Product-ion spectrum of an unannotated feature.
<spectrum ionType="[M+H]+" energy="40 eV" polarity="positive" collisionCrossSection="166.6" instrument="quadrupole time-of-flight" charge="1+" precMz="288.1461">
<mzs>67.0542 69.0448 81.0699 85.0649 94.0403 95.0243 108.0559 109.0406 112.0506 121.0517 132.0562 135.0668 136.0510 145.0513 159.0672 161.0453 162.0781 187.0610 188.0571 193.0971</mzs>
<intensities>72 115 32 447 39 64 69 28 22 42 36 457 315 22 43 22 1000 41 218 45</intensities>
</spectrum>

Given [M+H]+, one obtains M = 288.1461 - 1.0073 = 287.1388 Da.
19 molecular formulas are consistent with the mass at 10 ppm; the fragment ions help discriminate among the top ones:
C11H18FN5O3 -1.9 ppm, 90%
C14H17N5O2 +2.1 ppm, 100%
C12H22N3O3P -3.7 ppm, 98%
C11H21ClF3N3 +4.2 ppm, 83%
C13H22ClN3O2 -4.3 ppm, 87%
Candidate C14H17N5O2 preferred (+2.1 ppm, RDBE 9); candidates such as C12H22N3O3P achieve the same coverage only with more heteroatom kinds.
Identify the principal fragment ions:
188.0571 C8H6N5O+, loss of C6H12O
187.0610 C9H7N4O+, loss of C5H11NO
162.0781 C7H8N5+, loss of C7H10O2
136.0510 C6H6N3O+, loss of C8H12N2O
108.0559 C5H6N3+, loss of C9H12N2O2
94.0403 C4H4N3+, loss of C10H14N2O2
85.0649 C5H9O+, loss of C9H9N5O
69.0448 C3H5N2+, loss of C11H13N3O2
67.0542 C5H7+, loss of C9H11N5O2
Bond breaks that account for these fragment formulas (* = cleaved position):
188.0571 *C(=O)Nc1cncnc1-n1cccn1
162.0781 *Nc1cncnc1-n1cccn1
136.0510 *CC(=O)Nc1cncnc1*
94.0403 *Nc1cncnc1*
Pretty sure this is O=C(CC1CCCCO1)Nc1cncnc1-n1cccn1 - formula checks out as C14H17N5O2.
